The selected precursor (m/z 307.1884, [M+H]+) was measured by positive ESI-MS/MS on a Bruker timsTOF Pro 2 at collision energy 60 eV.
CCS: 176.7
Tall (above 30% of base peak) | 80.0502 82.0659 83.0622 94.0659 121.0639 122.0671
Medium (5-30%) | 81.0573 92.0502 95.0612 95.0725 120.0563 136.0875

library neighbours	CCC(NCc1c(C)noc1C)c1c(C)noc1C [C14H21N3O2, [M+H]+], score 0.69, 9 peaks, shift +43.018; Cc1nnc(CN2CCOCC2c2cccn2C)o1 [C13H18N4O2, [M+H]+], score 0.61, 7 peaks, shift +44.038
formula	C14H22N6O2
fragments	121.0639 C8H9O+, 120.0563 C6H6N3+, 95.0612 C5H7N2+, 94.0659 C6H8N+, 92.0502 C6H6N+, 83.0622 C4H7N2+, 82.0659 C5H8N+, 80.0502 C5H6N+
smiles	CC1=C(C(=O)NCC2CCCOC2)C(C)n2nnnc2N1C
name	4,5,7-trimethyl-N-[(oxan-3-yl)methyl]-4H,7H-[1,2,3,4]tetrazolo[1,5-a]pyrimidine-6-carboxamide
